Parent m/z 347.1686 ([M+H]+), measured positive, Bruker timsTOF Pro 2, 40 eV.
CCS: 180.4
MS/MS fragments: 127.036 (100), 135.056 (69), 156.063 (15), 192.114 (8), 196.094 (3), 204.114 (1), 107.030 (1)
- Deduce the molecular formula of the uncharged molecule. C18H20F2N4O
- SMILES: O=C(NCC1CCN1Cc1cc(F)ccc1F)c1n[nH]c2c1CCC2
